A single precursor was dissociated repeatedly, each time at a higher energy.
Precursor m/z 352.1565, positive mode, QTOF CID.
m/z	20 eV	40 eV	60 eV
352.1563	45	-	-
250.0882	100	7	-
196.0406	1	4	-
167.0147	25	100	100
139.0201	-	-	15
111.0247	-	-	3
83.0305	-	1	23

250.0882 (C13H13FNO3+) rules the low-energy spectrum, and 167.0147 (C8H4FO3+) rules the high-energy one.
1. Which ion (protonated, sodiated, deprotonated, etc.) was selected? [M+H]+
2. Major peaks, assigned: 250.0882 C13H13FNO3+, 167.0147 C8H4FO3+, 139.0201 C7H4FO2+
3. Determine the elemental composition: C18H22FNO5
4. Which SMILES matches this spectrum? O=C(O)c1ccc(C(=O)N2CCC(OCC3CCOC3)CC2)c(F)c1
